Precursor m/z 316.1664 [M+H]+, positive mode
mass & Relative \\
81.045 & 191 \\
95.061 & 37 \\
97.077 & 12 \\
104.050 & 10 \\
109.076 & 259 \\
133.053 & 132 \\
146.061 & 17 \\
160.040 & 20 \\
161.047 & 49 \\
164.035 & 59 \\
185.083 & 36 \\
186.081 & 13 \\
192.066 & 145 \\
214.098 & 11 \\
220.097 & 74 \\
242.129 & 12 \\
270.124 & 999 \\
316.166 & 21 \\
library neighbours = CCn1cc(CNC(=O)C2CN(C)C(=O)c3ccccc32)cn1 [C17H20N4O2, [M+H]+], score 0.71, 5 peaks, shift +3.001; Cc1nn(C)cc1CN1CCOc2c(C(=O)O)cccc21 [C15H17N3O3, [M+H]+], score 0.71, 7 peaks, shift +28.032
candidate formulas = C17H21N3O3 (+2.6 ppm), C16H26ClNO3 (-3.2 ppm), C9H25N5O5S (+4.7 ppm); 33 CHNOPSFCl formulas within 10 ppm
formula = C17H21N3O3
groups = ester, aniline nitrogen, benzene ring, pyrazole
smiles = CCOC(=O)c1ccc2c(c1)N(Cc1ccnn1CC)CCO2
name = ethyl 4-[(1-ethyl-1H-pyrazol-5-yl)methyl]-3,4-dihydro-2H-1,4-benzoxazine-6-carboxylate
instrument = Bruker timsTOF Pro 2
collision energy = 20/40/60 eV combined
ccs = 176.5
